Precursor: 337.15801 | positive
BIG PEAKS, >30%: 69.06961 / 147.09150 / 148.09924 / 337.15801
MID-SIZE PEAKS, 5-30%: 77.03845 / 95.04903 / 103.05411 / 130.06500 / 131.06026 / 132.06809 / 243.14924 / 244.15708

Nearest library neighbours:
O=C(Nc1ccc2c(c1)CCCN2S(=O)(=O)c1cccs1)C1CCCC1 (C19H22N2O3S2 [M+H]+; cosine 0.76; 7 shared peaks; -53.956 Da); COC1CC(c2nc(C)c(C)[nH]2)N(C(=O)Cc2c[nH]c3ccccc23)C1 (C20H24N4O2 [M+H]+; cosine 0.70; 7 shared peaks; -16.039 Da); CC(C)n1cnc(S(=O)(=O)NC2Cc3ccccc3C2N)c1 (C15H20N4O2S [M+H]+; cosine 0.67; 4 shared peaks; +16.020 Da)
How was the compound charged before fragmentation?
[M+H]+
State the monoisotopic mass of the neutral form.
336.1508
Formulas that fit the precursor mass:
C17H24N2O3S (-0.1 ppm), C7H20ClF3N10 (-1.7 ppm), C17H22ClFN4 (-2.9 ppm), C14H22F6O2 (-5.0 ppm); 23 CHNOPSFCl formulas within 5 ppm
Formula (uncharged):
C17H24N2O3S
Candidate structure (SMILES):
CCS(=O)(=O)N1CCCc2ccc(NC(=O)C3CCCC3)cc21
Which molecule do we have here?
N-[1-(ethanesulfonyl)-1,2,3,4-tetrahydroquinolin-7-yl]cyclopentanecarboxamide
Instrument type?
Orbitrap ID-X, MSn scans merged into one pseudo-MS2
Which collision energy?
merged NCE 20/40/45/60
